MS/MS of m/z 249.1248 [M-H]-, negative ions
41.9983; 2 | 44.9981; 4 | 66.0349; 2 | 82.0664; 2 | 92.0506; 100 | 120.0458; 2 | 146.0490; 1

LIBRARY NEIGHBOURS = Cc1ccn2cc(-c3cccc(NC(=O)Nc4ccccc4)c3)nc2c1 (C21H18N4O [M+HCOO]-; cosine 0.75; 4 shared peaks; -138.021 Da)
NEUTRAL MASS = 250.1317
FORMULA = C13H18N2O3
FRAGMENTS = 92.0506 C6H6N-, 44.9981 CHO2-
SMILES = Cc1cncc(C(=O)NC(CC(C)C)C(=O)O)c1
INSTRUMENT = Orbitrap ID-X
COLLISION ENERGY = 60% (normalized)
